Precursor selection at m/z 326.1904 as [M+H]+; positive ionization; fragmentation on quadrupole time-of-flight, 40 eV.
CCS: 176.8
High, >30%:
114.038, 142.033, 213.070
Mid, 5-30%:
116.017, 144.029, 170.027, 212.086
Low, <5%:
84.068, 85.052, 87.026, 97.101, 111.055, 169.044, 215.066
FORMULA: C16H27N3O2S
SMILES: Cc1sc(=O)n(CC(=O)NCCNC2CCCCCC2)c1C
